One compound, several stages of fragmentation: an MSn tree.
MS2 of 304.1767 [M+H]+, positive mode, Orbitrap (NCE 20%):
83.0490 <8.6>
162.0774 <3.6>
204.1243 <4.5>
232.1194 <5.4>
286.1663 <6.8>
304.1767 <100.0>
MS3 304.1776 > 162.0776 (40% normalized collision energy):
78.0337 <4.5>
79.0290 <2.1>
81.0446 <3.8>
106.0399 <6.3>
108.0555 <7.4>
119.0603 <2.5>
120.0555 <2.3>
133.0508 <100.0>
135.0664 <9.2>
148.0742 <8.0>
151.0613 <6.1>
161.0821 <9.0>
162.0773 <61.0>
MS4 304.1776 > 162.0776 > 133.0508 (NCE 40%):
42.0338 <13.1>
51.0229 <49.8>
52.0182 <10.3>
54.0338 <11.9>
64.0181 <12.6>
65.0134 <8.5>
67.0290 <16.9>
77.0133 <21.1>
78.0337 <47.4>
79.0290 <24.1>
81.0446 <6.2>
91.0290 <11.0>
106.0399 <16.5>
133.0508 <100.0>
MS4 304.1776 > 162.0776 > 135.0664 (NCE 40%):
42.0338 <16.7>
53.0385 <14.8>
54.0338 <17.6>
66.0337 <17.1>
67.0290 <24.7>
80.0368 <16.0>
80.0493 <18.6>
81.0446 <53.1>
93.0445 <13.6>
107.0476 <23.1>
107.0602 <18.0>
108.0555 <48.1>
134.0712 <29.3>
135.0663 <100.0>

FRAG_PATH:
C15H22N5O2+ -(C8H14O2)-> C7H8N5+ -(CH3N)-> C6H5N4+
C15H22N5O2+ -(C8H14O2)-> C7H8N5+ -(CHN)-> C6H7N4+
1. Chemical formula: C15H21N5O2
2. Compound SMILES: Cn1ncc2c(N3CC(C)(C)OC4(CCOC4)C3)ncnc21
